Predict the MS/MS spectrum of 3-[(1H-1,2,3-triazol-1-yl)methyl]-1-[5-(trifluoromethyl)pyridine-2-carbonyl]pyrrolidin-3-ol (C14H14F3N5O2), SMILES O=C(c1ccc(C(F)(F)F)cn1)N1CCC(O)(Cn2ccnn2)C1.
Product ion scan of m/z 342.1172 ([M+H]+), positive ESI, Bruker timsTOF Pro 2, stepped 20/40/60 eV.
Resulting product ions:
tall (> 30 %): 146.0220	342.1177 | medium (5–30 %): 126.0158	164.0325	174.0171	191.0440	203.0434	243.0745	255.0750	284.1012	314.1117 | short (≤ 5 %): 259.0692
Ion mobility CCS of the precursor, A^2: 168.1
